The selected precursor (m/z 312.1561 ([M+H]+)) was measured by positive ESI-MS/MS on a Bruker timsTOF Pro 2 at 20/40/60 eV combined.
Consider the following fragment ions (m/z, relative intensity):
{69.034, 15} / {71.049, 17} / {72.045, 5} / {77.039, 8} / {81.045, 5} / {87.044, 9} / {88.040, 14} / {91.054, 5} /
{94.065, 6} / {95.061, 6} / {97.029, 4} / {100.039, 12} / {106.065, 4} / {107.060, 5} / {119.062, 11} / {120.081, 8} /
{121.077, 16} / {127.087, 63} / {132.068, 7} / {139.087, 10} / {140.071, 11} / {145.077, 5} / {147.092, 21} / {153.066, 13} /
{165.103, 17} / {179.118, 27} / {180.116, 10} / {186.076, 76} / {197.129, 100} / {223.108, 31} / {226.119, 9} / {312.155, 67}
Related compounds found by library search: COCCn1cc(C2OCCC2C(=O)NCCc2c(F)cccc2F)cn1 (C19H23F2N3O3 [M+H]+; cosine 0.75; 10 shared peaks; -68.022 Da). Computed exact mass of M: 311.1481. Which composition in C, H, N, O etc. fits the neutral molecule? C14H21N3O5. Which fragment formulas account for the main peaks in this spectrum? 223.108 C11H15N2O3+, 197.129 C10H17N2O2+, 186.076 C8H12NO4+, 179.118 C10H15N2O+, 127.087 C6H11N2O+. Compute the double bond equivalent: 6. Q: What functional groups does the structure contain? carboxylic acid; amide; methoxy; pyrazole. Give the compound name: (2R)-2-{[(2S,3S)-2-[1-(2-methoxyethyl)-1H-pyrazol-4-yl]oxolan-3-yl]formamido}propanoic acid. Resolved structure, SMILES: COCCn1cc(C2OCCC2C(=O)NC(C)C(=O)O)cn1.
